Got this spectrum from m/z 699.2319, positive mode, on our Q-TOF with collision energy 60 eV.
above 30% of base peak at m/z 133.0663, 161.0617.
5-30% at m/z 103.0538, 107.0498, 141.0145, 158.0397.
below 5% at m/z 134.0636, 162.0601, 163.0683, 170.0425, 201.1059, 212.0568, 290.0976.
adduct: [2M+H]+
neutral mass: 349.1126
formula: C18H17F2NO4
precursor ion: C36H35F4N2O8+
fragments: 141.0145 C7H3F2O+, 103.0538 C8H7+
smiles: COC(=O)C(CNC(=O)c1c(F)cccc1F)Cc1ccc(O)cc1
